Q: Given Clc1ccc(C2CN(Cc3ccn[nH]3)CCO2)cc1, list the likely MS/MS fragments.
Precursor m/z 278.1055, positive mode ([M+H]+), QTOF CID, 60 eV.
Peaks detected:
faint [up to 5%]: 149.015 [C9H6Cl+], 101.038 [C8H5+], 153.035, 154.065 [C11H8N+], 152.027 [C8H7ClN+], 151.019, 138.024 [C8H7Cl+], 143.075 [C10H9N+]
moderate [5 to 30%]: 164.026 [C9H7ClN+], 125.016 [C7H6Cl+], 103.054 [C8H7+], 166.043 [C9H9ClN+], 91.056 [C7H7+], 118.066 [C8H8N+], 181.075 [C12H9N2+], 119.074 [C8H9N+], 102.047 [C8H6+], 117.058 [C8H7N+]
intense [over 30%]: 130.066 [C9H8N+], 81.045 [C4H5N2+]
CCS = 165.5
